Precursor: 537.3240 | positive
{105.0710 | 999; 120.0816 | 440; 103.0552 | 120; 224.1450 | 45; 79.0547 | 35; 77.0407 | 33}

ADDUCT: [2M+H]+
FORMULA: C17H20N2O
FRAGMENTS: 224.1450 C16H18N+, 120.0816 C8H10N+, 105.0710 C8H9+, 103.0552 C8H7+, 79.0547 C6H7+, 77.0407 C6H5+
DIAGNOSTIC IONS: 120.0816 = phenylalanine immonium, 77.0407 = phenyl
GROUPS: amide, primary amine, benzene ring
SMILES: Cc1ccc(CNC(=O)C(N)Cc2ccccc2)cc1
INSTRUMENT: Bruker timsTOF Pro 2
COLLISION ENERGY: 60 eV
CCS: 230.0
